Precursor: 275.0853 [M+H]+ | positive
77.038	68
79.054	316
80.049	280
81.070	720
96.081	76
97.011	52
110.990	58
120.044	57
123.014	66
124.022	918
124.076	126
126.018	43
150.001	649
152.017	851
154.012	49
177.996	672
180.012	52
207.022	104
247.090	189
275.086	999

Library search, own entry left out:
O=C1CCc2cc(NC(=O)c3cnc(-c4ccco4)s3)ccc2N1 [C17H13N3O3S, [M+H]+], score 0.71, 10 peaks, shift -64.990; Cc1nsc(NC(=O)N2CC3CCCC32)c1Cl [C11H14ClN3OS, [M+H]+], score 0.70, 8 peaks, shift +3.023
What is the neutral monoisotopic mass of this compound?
274.0776
Candidate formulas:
C10H17ClF2O4 (-1.2 ppm), C14H14N2O2S (+1.6 ppm), C12H16FO4P (+3.6 ppm), C9H20FO4PS (-8.7 ppm); 40 CHNOPSFCl formulas within 10 ppm
Chemical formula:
C14H14N2O2S
Fragment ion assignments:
177.996 C8H4NO2S+, 152.017 C7H6NOS+, 150.001 C7H4NOS+, 124.022 C6H6NS+, 81.070 C6H9+
Deduced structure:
O=C(c1cnc(-c2ccco2)s1)N1CC2CCC1C2
MS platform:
Bruker timsTOF Pro 2
Collision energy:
40 eV
Collision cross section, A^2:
161.5
